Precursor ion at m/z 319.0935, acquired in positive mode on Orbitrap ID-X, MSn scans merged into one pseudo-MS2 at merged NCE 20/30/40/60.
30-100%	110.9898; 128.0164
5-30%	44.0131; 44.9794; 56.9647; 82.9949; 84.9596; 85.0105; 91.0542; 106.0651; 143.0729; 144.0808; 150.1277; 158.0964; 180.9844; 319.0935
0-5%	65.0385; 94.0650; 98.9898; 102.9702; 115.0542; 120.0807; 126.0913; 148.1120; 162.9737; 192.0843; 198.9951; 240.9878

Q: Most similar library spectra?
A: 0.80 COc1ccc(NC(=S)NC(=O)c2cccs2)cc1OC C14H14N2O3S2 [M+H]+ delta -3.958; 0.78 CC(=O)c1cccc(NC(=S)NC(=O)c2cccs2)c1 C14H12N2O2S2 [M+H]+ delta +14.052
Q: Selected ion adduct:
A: [M+H]+
Q: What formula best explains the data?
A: C16H18N2OS2
Q: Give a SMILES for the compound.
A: C(=O)(NC(=S)Nc1ccccc1C(C)CC)c1cccs1
